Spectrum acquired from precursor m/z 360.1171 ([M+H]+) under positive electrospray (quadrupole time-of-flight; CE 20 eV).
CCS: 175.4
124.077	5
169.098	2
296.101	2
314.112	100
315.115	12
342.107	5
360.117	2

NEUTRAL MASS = 359.1093
FORMULA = C15H16F3N3O4
PRECURSOR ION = C15H17F3N3O4+
NEUTRAL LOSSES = H2O (water) to 342.107, CH2O2 (formic acid (or H2O + CO)) to 314.112
SMILES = CNC(=O)C1CCC(C(=O)O)N(C(=O)c2ccc(C(F)(F)F)cn2)C1
NAME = (2S,5S)-5-(methylcarbamoyl)-1-[5-(trifluoromethyl)pyridine-2-carbonyl]piperidine-2-carboxylic acid
